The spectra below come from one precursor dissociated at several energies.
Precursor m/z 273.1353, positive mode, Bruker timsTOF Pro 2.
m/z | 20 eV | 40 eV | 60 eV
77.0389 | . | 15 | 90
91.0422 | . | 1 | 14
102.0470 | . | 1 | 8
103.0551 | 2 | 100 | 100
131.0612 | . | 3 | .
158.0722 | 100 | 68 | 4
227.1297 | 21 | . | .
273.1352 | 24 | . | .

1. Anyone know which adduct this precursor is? [M+H]+
2. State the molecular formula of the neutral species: C14H16N4O2
3. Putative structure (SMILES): O=C(O)C1CCCN1Cc1cnn(-c2ccccc2)n1
